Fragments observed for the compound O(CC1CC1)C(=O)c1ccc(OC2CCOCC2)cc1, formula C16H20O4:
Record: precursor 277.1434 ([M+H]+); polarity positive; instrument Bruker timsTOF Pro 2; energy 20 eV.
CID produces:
m/z 85.0660 I 75 (C5H9O+)
m/z 95.0499 I 39 (C6H7O+)
m/z 107.0499 I 25 (C7H7O+)
m/z 121.0291 I 508 (C7H5O2+)
m/z 139.0398 I 450 (C7H7O3+)
m/z 147.0816 I 27 (C10H11O+)
m/z 151.0399 I 69 (C8H7O3+)
m/z 175.0757 I 54 (C11H11O2+)
m/z 193.0865 I 210 (C11H13O3+)
m/z 205.0865 I 710 (C12H13O3+)
m/z 223.0972 I 378 (C12H15O4+)
m/z 277.1442 I 999 (C16H21O4+)
CCS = 169.8
